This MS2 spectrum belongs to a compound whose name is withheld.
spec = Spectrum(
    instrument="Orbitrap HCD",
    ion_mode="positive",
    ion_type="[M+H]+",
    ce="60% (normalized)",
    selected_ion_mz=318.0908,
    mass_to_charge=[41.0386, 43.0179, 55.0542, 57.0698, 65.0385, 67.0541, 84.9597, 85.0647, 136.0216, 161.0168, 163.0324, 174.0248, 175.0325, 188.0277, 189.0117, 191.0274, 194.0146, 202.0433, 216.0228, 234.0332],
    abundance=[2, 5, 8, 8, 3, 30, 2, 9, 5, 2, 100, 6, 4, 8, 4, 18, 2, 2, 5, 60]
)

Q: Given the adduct [M+H]+, what is the neutral mass? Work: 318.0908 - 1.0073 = 317.0835 Da.
Taking C15H15N3O3S from the 31 candidates at 5 ppm (+0.4 ppm error, RDBE 10).
Subformula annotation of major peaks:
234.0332 C10H8N3O2S+, loss of C5H8O
188.0277 C9H6N3S+, loss of C6H10O3
85.0647 C5H9O+, loss of C10H7N3O2S
67.0541 C5H7+, loss of C10H9N3O3S
57.0698 C4H9+, loss of C11H7N3O3S; butyl cation
Fragments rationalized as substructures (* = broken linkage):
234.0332 *n1c(=O)c2c3cccnc3sc2n(C)c1=O
85.0647 *CC1CCCO1
Structure: Cn1c(=O)n(CC2CCCO2)c(=O)c2c3cccnc3sc21 (C15H15N3O3S).
FYI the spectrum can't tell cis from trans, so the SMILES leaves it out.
